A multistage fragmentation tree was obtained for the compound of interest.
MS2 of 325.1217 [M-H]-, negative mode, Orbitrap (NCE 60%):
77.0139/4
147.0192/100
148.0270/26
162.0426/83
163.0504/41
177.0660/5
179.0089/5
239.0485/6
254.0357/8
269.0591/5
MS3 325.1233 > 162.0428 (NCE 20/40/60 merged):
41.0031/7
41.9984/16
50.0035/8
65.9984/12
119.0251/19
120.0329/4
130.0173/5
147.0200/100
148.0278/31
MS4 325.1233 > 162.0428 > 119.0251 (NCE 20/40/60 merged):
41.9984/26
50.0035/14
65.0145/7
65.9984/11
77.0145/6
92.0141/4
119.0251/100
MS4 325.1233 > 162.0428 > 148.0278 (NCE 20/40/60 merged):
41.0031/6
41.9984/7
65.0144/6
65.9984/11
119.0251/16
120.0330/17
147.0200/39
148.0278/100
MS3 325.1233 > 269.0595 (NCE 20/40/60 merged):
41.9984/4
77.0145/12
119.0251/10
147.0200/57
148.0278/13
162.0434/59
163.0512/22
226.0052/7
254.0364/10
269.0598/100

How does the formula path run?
C15H21N2O4S- -(C7H15O2S)-> C8H6N2O2- -(C2H3O)-> C6H3N2O-
C15H21N2O4S- -(C7H15O2S)-> C8H6N2O2- -(CH2)-> C7H4N2O2-
C15H21N2O4S- -(C4H8)-> C11H13N2O4S-
FORMULA: C15H22N2O4S
SMILES: C1(C)(C)COc2cc(NS(=O)(=O)C(C)C)ccc2N(C)C1=O
